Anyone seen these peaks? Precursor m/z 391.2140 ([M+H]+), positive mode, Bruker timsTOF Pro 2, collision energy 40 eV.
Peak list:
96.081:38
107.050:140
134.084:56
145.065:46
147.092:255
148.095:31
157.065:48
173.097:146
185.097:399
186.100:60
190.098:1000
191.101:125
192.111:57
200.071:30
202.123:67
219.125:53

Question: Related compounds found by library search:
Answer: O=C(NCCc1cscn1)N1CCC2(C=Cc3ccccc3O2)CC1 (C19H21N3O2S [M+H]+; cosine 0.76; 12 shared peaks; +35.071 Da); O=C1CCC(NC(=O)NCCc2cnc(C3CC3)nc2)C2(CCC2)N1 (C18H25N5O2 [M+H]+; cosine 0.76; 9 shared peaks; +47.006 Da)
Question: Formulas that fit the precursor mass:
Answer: C23H26N4O2 (+2.9 ppm), C20H30ClF3N2 (+4.5 ppm), C18H27ClN8 (+5.1 ppm); 76 CHNOPSFCl formulas within 10 ppm
Question: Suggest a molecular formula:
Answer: C23H26N4O2
Question: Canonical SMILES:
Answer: O=C(NCCc1cnc(C2CC2)nc1)N1CCC2(C=Cc3ccccc3O2)CC1
Question: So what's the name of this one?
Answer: N-[2-(2-cyclopropylpyrimidin-5-yl)ethyl]spiro[chromene-2,4'-piperidine]-1'-carboxamide
